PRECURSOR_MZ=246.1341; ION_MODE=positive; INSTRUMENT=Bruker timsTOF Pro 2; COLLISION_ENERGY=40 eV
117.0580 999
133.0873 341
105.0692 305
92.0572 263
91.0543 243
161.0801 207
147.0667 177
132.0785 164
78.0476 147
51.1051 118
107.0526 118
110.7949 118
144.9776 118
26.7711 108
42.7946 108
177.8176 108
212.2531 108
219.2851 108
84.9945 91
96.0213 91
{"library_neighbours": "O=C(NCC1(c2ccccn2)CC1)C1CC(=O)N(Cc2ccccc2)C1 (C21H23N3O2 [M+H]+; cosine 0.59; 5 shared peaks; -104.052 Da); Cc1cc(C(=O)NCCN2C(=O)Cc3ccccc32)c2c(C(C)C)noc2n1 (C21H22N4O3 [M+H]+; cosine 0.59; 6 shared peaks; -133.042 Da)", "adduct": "[M+H]+", "formula": "C12H15N5O", "smiles": "c1ncnn1C(C)C(=O)Nc1cccc(CN)c1", "name": "N-[3-(aminomethyl)phenyl]-2-(1H-1,2,4-triazol-1-yl)propanamide"}
